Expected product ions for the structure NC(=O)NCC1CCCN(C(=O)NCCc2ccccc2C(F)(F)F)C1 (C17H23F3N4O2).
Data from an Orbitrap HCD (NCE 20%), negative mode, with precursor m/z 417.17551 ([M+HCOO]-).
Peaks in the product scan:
44.99789 = 100.0%; 199.12008 = 6.9%; 371.16509 = 13.7%
